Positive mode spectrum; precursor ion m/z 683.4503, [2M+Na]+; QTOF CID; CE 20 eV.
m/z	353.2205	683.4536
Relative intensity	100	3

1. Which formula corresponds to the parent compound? C20H30N2O2
2. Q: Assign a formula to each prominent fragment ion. 353.2205 C20H30N2NaO2+
